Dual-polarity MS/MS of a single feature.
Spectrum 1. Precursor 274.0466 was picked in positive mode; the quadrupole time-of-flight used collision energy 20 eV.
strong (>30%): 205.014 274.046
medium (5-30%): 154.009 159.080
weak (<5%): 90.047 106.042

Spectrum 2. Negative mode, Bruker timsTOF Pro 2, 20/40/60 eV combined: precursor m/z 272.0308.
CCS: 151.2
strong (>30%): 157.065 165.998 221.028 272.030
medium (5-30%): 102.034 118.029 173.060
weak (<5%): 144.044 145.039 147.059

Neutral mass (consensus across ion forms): 273.0393 from 274.0466 as [M+H]+; 273.0381 from 272.0308 as [M-H]-
Q: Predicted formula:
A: C10H9F2N3O2S
Q: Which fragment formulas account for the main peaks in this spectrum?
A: from the [M-H]- precursor, 221.028 C9H7N3O2S-, 157.065 C9H7N3-
Q: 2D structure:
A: O=S(=O)(c1ccc(Cn2cncn2)cc1)C(F)F
